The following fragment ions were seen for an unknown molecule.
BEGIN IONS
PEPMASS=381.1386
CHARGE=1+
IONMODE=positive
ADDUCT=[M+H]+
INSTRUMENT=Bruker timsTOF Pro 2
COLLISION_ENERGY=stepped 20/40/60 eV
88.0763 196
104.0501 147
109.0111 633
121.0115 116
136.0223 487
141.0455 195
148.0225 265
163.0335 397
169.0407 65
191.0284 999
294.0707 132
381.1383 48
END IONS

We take [M+H]+, so the intact neutral weighs 381.1386 - 1.0073 = 380.1313 Da.
10 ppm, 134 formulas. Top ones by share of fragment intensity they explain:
C11H22FN8O2PS +1.4 ppm, 95%
C17H21FN4O3S -1.4 ppm, 96%
C20H20N4O2S +1.6 ppm, 100%
C10H18F2N10O2S +2.7 ppm, 93%
C18H25N2O3PS -2.7 ppm, 96%
Formula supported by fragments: C20H20N4O2S, +1.6 ppm, RDBE 13.
Major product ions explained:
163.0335 C8H7N2S+, loss of C12H14N2O2
148.0225 C8H6NS+, loss of C12H15N3O2
136.0223 C7H6NS+, loss of C13H15N3O2
109.0111 C6H5S+, loss of C14H16N4O2
88.0763 C4H10NO+, loss of C16H11N3OS
Putative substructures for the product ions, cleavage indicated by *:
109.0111 *CC(*)c1cccs1
88.0763 *N1CCOCC1
Verdict: N#Cc1nc(-c2ccccc2)oc1NCC(c1cccs1)N1CCOCC1 (formula C20H20N4O2S).
Because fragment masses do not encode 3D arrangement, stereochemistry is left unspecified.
